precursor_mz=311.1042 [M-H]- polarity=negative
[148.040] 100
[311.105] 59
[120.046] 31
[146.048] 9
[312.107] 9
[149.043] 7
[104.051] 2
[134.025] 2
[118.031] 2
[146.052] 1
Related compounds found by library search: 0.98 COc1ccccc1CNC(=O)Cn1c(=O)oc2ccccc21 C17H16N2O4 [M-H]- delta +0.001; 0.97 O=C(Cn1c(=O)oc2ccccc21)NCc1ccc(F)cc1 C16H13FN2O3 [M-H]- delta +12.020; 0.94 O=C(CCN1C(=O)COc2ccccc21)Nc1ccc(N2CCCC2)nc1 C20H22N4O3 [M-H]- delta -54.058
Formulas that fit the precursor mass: C17H16N2O4 (+1.5 ppm), C14H17FN2O5 (-2.2 ppm), C14H20ClF3O2 (+3.5 ppm), C14H23ClF2OS (-3.7 ppm); 52 CHNOPSFCl formulas within 10 ppm
Composition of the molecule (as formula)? C17H16N2O4
The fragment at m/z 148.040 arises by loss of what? C9H9NO2
Assign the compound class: Organoheterocyclic compounds / Benzoxazoles
Substructures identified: amide, methoxy, benzene ring
Enter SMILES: COc1cccc(CNC(=O)Cn2c(=O)oc3ccccc32)c1
MS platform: Bruker timsTOF Pro 2
Collision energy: 20 eV
Collision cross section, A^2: 168.5
